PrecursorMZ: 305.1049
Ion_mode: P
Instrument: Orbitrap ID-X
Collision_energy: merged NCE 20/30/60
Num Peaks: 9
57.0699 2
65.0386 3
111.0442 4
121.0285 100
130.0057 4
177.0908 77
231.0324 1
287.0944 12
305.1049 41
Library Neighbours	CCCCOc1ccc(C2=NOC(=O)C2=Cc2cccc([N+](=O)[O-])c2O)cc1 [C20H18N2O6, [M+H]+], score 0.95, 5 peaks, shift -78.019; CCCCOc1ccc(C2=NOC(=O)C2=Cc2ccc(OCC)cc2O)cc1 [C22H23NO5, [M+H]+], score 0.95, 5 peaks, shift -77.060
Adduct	[M+H]+
Formula	C16H17ClN2O2
Fragments	287.0944 C16H16ClN2O+; 177.0908 C11H13O2+; 121.0285 C7H5O2+
Neutral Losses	H2O (water) to 287.0944
Diagnostic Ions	57.0699 = butyl cation
Smiles	CCCCOc1ccc(C(=O)Nc2ccc(Cl)cn2)cc1
